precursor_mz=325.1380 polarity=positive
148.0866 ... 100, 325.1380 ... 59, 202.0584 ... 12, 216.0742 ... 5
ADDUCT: [M+H]+
CANDIDATE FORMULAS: C14H15F3N6 (-0.9 ppm), C11H21F5N2OS (+3.9 ppm), C11H16N8O4 (+3.9 ppm); 22 CHNOPSFCl formulas within 5 ppm
FORMULA: C14H15F3N6
GROUPS: pyrimidine, trifluoromethyl
SMILES: Cc1ccc(N2CC(N(C)c3nccc(C(F)(F)F)n3)C2)nn1
INSTRUMENT: Orbitrap ID-X
COLLISION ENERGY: 20% (normalized)
